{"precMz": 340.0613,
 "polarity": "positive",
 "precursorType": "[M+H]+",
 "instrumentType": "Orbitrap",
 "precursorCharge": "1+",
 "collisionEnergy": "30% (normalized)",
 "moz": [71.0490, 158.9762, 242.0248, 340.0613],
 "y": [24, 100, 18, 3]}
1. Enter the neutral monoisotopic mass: 339.0541
2. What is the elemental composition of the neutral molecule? C15H15Cl2N3O2
3. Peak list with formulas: 242.0248 C10H10Cl2N3+, 158.9762 C7H5Cl2+, 71.0490 C4H7O+
4. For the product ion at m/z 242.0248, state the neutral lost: C5H6O2
5. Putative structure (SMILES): O=C(Nc1cnn(Cc2ccc(Cl)c(Cl)c2)c1)C1CCCO1
